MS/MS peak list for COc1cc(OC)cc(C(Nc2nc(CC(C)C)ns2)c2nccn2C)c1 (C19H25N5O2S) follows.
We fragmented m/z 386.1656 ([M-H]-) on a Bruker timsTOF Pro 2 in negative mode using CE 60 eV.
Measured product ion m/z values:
strong (>30%): 81.046 [C4H5N2-] 147.032 162.056 [C9H8NO2-]
medium (5-30%): 159.057 174.040 198.065 213.079 225.080
Collision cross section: 198.7
